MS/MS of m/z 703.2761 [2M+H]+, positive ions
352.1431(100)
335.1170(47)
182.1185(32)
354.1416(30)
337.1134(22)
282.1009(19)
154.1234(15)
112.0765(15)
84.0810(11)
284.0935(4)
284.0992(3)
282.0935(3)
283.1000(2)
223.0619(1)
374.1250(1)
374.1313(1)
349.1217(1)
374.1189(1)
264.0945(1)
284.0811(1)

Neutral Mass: 351.1350
Formula: C17H22ClN3O3
Smiles: O=C(N)c1cc(NC(=O)C2CCCN(C(=O)C(C)C)C2)ccc1Cl
Instrument: Bruker timsTOF Pro 2
Collision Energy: 20/40/60 eV combined
Ccs: 250.6
